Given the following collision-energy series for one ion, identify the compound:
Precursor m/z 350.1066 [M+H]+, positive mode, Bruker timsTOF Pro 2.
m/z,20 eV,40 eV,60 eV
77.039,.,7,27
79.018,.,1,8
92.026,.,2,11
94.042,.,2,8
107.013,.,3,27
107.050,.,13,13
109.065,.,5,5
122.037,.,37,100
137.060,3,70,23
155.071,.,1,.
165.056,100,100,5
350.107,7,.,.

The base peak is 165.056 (C9H9O3+) when the collision energy is low and 122.037 (C7H6O2+) when it is high.
{"formula": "C17H19NO5S", "smiles": "COc1cc(OC)cc(C(=O)NCCS(=O)(=O)c2ccccc2)c1", "name": "N-[2-(benzenesulfonyl)ethyl]-3,5-dimethoxybenzamide"}
